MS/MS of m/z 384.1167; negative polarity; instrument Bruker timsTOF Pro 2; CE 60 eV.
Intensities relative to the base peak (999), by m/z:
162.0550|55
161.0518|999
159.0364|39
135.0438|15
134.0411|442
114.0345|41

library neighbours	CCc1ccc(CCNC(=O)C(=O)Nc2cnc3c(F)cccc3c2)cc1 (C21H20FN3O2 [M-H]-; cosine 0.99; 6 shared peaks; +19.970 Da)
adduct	[M-H]-
neutral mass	385.1238
formula	C20H17F2N3O3
fragments	161.0518 C9H6FN2-; 134.0411 C8H5FN-; 114.0345 C8H4N-
smiles	N(C(=O)C(=O)NC(CO)Cc1ccc(F)cc1)c1cnc2c(F)cccc2c1
